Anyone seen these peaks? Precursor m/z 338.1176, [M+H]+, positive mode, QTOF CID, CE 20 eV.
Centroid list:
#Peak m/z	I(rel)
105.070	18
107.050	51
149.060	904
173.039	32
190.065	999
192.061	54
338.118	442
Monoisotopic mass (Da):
337.1096
Lost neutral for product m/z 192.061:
C6H10O4
What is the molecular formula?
C15H19N3O4S
Notes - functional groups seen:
carboxylic acid, sulfonamide, benzene ring, imidazole
Translate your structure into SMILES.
C(=O)(O)Cc1ccc(CNS(=O)(=O)c2cn(C(C)C)cn2)cc1
